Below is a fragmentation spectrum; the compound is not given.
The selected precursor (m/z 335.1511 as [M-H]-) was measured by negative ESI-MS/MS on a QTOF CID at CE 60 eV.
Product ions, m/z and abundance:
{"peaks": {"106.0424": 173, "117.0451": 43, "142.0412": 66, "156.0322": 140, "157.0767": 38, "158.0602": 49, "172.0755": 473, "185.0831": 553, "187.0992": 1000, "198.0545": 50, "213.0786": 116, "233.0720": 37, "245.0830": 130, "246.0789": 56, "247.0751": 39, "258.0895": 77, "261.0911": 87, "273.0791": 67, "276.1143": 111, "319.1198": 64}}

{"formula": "C19H20N4O2", "name": "N-[2-(3-ethyl-1H-1,2,4-triazol-5-yl)phenyl]-3-methoxy-4-methylbenzamide", "smiles": "CCc1n[nH]c(-c2ccccc2NC(=O)c2ccc(C)c(OC)c2)n1"}
